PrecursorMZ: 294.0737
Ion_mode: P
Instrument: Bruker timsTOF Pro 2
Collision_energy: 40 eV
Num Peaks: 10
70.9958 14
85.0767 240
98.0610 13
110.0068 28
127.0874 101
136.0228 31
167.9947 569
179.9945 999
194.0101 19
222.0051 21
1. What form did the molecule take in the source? [M+H]+
2. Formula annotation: C13H15N3OS2
3. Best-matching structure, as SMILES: O=C1CCN(Cc2cnc(-c3cccs3)s2)CCN1
